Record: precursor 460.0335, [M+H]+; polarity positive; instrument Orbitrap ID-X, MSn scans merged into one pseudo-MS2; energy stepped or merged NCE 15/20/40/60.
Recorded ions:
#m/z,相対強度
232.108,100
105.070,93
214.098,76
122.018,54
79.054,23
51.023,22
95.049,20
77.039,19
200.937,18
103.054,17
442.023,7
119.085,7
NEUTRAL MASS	459.0252
PRECURSOR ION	C20H19BrN3O3S+
FORMULA	C20H18BrN3O3S
GROUPS	carboxylic acid; amide; thioether; benzene ring; pyrazole; aryl bromide
SMILES	O=C(CSc1ccc(Br)cc1)Nc1cn(CCc2ccccc2)nc1C(=O)O
